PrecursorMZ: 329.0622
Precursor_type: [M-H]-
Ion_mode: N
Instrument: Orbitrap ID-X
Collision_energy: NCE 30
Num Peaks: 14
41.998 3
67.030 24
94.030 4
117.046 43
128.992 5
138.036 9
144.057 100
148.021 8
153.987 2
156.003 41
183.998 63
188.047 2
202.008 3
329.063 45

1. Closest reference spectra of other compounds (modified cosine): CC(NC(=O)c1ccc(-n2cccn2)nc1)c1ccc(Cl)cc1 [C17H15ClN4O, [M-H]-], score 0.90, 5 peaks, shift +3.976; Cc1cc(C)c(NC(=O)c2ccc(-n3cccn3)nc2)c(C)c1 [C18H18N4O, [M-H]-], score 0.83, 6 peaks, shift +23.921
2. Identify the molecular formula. C16H12ClFN4O
3. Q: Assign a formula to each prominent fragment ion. 183.998 C8H4ClFNO-, 144.057 C8H6N3-, 117.046 C7H5N2-
4. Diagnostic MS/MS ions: 41.998 = cyanate
5. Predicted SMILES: O=C(NCc1ccc(F)c(Cl)c1)c1ccc(-n2cccn2)nc1
